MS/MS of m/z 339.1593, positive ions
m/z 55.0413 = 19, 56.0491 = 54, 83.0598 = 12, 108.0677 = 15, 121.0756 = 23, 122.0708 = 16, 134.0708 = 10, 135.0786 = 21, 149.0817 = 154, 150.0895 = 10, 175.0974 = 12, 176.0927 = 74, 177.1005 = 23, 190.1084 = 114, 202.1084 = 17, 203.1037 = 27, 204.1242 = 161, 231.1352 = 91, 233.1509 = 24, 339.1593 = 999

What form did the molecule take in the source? [M+H]+. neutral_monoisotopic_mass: 338.1525. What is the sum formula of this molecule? C14H22N6O2S. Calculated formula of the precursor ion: C14H23N6O2S+. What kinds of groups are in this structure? sulfonamide, piperazine. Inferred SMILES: C1CN(c2ccc3nnc(CC)n3n2)CCN1S(=O)(=O)CCC. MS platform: Orbitrap ID-X. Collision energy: merged NCE 15/20/60.
